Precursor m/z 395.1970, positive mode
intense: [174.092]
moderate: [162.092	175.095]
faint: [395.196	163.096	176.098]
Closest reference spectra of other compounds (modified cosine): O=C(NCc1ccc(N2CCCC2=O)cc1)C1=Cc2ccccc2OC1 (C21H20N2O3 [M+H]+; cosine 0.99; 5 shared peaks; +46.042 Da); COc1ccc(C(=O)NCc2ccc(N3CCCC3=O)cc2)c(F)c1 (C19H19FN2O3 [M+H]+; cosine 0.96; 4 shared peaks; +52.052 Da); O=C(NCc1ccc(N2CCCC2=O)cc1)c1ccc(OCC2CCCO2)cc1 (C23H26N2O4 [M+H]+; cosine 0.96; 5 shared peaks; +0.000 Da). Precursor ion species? [M+H]+. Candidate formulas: C23H26N2O4 (+1.2 ppm), C16H23FN8O3 (+5.1 ppm), C28H26O2 (-9.0 ppm), C13H30N8O2S2 (-9.1 ppm); 89 CHNOPSFCl formulas within 10 ppm. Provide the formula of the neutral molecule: C23H26N2O4. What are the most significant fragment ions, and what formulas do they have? 174.092 C11H12NO+; 162.092 C10H12NO+. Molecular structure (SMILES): CC1(C)Cc2cccc(OCC(=O)NCc3ccc(N4CCCC4=O)cc3)c2O1. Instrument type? Bruker timsTOF Pro 2. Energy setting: 20 eV. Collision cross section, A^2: 206.6.
